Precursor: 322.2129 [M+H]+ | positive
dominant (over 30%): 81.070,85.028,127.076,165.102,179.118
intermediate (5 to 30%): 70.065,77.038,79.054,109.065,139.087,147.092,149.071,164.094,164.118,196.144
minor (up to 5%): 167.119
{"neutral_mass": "321.2052", "formula": "C17H27N3O3", "rdbe": "6", "smiles": "COc1c(C2CCCN2C(=O)CCC2CCCO2)c(C)nn1C", "instrument": "Bruker timsTOF Pro 2", "collision_energy": "40 eV", "ccs": "174.2"}
